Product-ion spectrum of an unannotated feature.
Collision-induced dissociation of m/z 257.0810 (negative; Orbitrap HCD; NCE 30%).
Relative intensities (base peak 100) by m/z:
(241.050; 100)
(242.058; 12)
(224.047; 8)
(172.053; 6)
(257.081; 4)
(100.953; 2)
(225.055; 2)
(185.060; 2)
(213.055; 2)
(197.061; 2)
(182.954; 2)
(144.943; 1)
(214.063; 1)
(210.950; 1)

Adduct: [M-H]-
Precursor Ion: C15H13O4-
Fragments: 242.058 C14H10O4-, 241.050 C14H9O4-, 224.047 C14H8O3-
Formula: C15H14O4
Groups: phenol, methoxy, benzene ring
Name: Rhapontigenin
Smiles: COc1ccc(C=Cc2cc(O)cc(O)c2)cc1O
Main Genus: Rheum
